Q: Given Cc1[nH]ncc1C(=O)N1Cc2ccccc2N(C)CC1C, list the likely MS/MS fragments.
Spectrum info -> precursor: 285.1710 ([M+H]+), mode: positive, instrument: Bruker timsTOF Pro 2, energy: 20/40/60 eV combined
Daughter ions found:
over 30%: 109.040 [C5H5N2O+] 160.112 [C11H14N+] 166.098 [C8H12N3O+] 177.139 [C11H17N2+]
5 to 30%: 134.097 [C9H12N+] 144.081 [C10H10N+] 145.089 [C10H11N+] 148.112 [C10H14N+] 285.172 [C16H21N4O+]
Ion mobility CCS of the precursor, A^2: 163.2
